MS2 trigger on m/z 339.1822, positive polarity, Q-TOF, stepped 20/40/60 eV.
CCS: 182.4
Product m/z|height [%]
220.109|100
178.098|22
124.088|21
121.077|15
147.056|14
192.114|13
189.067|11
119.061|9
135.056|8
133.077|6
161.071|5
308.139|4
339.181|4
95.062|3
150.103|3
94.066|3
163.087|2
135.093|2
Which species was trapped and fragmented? [M+H]+
Which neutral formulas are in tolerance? C19H22N4O2 (+1.9 ppm), C19H30OS2 (+3.3 ppm), C13H24F2N4O4 (-4.8 ppm), C16H32ClO3P (-8.4 ppm), C13H27ClN4O4 (+8.4 ppm); 39 CHNOPSFCl formulas within 10 ppm
Composition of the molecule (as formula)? C19H22N4O2
Ion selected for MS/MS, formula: C19H23N4O2+
Loss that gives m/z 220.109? C8H9N
Substructures: amide, lactam, benzene ring, pyrazole
Candidate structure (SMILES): CN1C(=O)CCC(C(=O)N2Cc3ccccc3C2)C1c1cnn(C)c1
